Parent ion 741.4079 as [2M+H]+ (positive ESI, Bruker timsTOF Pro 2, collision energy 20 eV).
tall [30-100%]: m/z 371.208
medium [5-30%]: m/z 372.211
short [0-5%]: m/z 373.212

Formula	C20H26N4O3
Fragments	371.208 C20H27N4O3+
